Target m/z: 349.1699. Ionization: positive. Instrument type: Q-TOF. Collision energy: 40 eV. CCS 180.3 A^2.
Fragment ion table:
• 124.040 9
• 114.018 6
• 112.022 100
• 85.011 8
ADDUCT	[M+H]+
FORMULA	C17H24N4O2S
GROUPS	amide, tertiary amine, pyrrolidine, thiazole
SMILES	Cc1ncsc1CN(C)CC1CCN(C(=O)c2c(C)noc2C)C1
